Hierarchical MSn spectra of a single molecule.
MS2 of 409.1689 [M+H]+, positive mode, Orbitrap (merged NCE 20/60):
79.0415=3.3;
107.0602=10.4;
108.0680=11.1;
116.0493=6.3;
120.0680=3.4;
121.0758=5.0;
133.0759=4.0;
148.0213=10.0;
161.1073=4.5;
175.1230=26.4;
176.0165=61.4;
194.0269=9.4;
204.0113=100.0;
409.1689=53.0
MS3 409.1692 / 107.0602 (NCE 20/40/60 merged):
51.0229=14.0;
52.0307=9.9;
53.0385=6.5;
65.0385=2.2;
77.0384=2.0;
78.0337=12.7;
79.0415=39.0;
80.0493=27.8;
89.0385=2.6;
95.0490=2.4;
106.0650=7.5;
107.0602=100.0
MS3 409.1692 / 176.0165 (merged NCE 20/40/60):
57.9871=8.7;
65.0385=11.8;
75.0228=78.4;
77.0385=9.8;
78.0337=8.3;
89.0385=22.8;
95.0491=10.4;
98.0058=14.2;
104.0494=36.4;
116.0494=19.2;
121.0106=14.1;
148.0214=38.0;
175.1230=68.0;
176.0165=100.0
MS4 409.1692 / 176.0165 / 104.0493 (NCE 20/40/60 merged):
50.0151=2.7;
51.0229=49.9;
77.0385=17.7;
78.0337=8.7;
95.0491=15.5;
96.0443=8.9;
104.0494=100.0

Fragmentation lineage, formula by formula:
C22H25N4O2S+, minus C16H18N2O2S gives C6H7N2+
C22H25N4O2S+, minus C13H19N3O gives C9H6NOS+, minus C2OS gives C7H6N+
Formula: C22H24N4O2S
Smiles: C1CC(CN(C)C(=O)c2cccc(Oc3nccs3)c2)CCN1c1ccncc1
